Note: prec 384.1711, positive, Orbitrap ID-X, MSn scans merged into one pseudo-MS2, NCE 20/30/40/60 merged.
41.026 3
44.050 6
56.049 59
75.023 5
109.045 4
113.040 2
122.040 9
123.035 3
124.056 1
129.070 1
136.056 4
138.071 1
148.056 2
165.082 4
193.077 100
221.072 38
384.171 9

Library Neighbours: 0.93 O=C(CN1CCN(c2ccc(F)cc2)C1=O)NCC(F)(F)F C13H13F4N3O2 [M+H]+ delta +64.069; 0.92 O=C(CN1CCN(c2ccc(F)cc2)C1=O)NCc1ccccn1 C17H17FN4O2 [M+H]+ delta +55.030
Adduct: [M+H]+
Formula: C21H22FN3O3
Precursor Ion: C21H23FN3O3+
Fragments: 221.072 C11H10FN2O2+; 193.077 C10H10FN2O+; 122.040 C7H5FN+; 56.049 C3H6N+; 44.050 C2H6N+
Smiles: c1cc(F)ccc1N1CCN(CC(=O)NCC2Cc3ccccc3CO2)C1=O
